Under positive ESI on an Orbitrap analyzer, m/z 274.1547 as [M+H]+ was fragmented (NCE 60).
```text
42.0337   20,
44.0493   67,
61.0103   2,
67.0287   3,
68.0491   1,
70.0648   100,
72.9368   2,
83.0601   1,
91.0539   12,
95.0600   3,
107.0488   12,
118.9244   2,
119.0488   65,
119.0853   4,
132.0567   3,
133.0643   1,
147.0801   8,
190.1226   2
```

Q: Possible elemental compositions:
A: C15H19N3O2 (-1.1 ppm), C8H19N9S (-3.6 ppm), C10H22F3N3S (-4.5 ppm); 8 CHNOPSFCl formulas within 5 ppm
Q: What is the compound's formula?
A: C15H19N3O2
Q: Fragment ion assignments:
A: 119.0488 C8H7O+; 91.0539 C7H7+; 70.0648 C4H8N+; 44.0493 C2H6N+; 42.0337 C2H4N+
Q: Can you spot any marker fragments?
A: 91.0539 = benzyl/tropylium
Q: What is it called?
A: 4-{1-[(5-methyl-1,2,4-oxadiazol-3-yl)methyl]piperidin-4-yl}phenol
Q: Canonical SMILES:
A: Cc1nc(CN2CCC(c3ccc(O)cc3)CC2)no1
